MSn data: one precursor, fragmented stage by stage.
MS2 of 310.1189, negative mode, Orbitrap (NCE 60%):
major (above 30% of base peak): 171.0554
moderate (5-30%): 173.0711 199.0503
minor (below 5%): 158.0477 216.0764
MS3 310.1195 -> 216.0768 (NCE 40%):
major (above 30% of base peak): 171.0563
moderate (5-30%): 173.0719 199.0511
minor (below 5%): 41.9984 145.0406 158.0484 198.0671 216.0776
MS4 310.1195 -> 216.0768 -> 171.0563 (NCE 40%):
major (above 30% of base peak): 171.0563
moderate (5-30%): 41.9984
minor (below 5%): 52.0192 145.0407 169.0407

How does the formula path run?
C17H16N3O3- -(C6H6O)-> C11H10N3O2- -(CH3NO)-> C10H7N2O-
Adduct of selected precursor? [M-H]-. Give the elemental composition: C17H17N3O3. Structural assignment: O=C(CCc1nc(=O)c2ccccc2[nH]1)NCCc1ccco1.
